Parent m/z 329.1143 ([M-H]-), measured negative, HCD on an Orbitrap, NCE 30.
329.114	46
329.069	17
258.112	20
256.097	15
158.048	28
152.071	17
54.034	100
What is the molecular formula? C17H18N2O5
Top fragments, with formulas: 256.097 C15H14NO3-, 158.048 C9H6N2O-, 152.071 C8H10NO2-, 54.034 C3H4N-
Which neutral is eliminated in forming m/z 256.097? C2H3NO2
